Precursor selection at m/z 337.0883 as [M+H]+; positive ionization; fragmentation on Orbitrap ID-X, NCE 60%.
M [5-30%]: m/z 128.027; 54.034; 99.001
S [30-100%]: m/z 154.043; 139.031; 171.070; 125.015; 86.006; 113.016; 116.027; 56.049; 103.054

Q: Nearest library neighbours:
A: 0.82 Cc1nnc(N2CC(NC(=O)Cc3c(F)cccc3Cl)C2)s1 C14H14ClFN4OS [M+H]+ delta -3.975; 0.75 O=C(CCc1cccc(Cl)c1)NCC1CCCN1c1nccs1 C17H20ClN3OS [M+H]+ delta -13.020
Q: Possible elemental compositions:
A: C15H17ClN4OS (-0.4 ppm), C10H14F2N6O3S (-1.8 ppm), C11H18FN4O3PS (-3.3 ppm); 52 CHNOPSFCl formulas within 5 ppm
Q: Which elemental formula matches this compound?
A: C15H17ClN4OS
Q: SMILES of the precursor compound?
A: Cc1nnc(N2CC(NC(=O)CCc3cccc(Cl)c3)C2)s1
